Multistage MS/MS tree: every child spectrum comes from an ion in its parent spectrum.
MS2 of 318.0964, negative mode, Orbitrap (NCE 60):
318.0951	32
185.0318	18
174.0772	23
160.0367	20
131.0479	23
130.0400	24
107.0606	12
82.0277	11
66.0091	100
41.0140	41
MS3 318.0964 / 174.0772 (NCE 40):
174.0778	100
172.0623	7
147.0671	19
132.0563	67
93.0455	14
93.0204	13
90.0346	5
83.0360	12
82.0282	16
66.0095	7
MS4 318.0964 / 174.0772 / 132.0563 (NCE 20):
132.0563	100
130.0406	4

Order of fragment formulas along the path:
C15H11F3N5-, minus C7H3F3 gives C8H8N5-, minus CH2N2 gives C7H6N3-
Adduct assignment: [M-H]-. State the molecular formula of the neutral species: C15H12F3N5. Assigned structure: N(c1cccc(C(F)(F)F)c1)c1c2c(nc3ncnn13)CCC2.
